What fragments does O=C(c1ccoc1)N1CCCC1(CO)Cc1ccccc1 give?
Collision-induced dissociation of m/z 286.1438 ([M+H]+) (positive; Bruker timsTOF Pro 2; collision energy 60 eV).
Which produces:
strong (>30%): 91.0548 95.0133
medium (5-30%): 128.0621 129.0700
weak (<5%): 65.0389 67.0179 115.0548 127.0544 141.0703
Ion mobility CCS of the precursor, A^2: 161.1
